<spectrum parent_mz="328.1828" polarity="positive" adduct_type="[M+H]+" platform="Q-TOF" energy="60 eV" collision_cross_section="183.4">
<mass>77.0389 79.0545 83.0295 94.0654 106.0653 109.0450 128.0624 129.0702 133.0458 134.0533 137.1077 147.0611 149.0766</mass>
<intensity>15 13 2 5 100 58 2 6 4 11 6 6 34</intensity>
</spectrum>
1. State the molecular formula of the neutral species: C19H22FN3O
2. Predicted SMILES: Cc1ccc(CN(C)C(=O)NC2CCCc3cc(F)ccc32)nc1
3. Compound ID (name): 1-(6-fluoro-1,2,3,4-tetrahydronaphthalen-1-yl)-3-methyl-3-[(5-methylpyridin-2-yl)methyl]urea
